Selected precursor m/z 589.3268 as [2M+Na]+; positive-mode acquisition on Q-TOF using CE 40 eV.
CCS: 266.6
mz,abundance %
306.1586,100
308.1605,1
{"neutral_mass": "283.1685", "formula": "C17H21N3O", "fragments": "306.1586 C17H21N3NaO+"}
